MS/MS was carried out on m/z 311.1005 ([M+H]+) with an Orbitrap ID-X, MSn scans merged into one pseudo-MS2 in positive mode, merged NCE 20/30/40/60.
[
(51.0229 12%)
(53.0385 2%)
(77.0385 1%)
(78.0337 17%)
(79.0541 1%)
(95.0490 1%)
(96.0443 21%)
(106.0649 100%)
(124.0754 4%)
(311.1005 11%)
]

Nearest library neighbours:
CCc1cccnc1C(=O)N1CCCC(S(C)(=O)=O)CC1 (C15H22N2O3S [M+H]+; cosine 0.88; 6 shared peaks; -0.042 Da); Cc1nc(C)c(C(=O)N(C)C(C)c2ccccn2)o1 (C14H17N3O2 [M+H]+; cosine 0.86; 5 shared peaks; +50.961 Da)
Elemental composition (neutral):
C15H13F3N2O2
Candidate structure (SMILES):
O=C(Nc1cccc(C(F)(F)F)c1)OCCc1ccccn1
What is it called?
2-(2-pyridinyl)ethyl 3-(trifluoromethyl)phenylcarbamate
